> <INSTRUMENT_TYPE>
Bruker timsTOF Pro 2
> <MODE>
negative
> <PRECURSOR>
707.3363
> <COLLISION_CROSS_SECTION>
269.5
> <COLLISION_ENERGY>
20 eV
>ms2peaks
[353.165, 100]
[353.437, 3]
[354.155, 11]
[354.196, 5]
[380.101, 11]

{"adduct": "[2M-H]-", "neutral_mass": "354.1726", "formula": "C16H26N4O3S", "fragments": "353.165 C16H25N4O3S-"}
